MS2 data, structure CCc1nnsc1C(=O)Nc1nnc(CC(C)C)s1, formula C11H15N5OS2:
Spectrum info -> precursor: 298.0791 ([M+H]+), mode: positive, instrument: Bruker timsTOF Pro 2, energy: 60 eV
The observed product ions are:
mz: [69.010, 74.007, 75.003, 84.082, 84.975, 85.012, 85.971, 99.002, 100.023, 100.981, 115.021, 115.033, 141.000, 141.049, 142.008, 184.055]
abundance: [68, 36, 19, 23, 48, 35, 18, 38, 19, 66, 100, 70, 79, 26, 95, 76]
ion: [null, null, null, null, null, null, null, "C3H3N2S+", null, null, null, "C4H7N2S+", "C4H3N3OS+", "C6H9N2S+", "C4H4N3OS+", "C7H10N3OS+"]
